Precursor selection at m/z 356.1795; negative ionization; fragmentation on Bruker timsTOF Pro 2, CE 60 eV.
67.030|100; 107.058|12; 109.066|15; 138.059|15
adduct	[M-H]-
candidate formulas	C12H31N5O3S2 (-0.2 ppm), C17H25F2N3O3 (+1.1 ppm), C13H24FN9S (+2.3 ppm); 46 CHNOPSFCl formulas within 10 ppm
formula	C17H25F2N3O3
precursor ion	C17H24F2N3O3-
fragments	109.066 C7H9O-; 67.030 C3H3N2-
smiles	CC(F)(F)C1(C(=O)NC2CC(Cn3cccn3)CC2O)CCOCC1
name	rac-4-(1,1-difluoroethyl)-N-[(1R,2R)-2-hydroxy-4-[(1H-pyrazol-1-yl)methyl]cyclopentyl]oxane-4-carboxamide
